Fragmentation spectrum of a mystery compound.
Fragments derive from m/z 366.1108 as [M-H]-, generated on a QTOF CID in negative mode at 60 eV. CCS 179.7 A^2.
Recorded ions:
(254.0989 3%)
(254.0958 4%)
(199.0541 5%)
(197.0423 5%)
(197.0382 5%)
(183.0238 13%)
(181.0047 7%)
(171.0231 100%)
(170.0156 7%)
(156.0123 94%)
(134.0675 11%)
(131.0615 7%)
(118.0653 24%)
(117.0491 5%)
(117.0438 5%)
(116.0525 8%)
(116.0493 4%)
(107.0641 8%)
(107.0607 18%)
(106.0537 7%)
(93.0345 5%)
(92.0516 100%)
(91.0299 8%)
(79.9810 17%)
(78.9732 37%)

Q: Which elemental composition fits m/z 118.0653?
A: C8H8N-
Q: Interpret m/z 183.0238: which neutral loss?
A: C7H12F3NO
Q: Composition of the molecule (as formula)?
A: C14H20F3N3O3S
Q: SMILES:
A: NS(=O)(=O)c1ccccc1N1CCN(CC(O)CC(F)(F)F)CC1
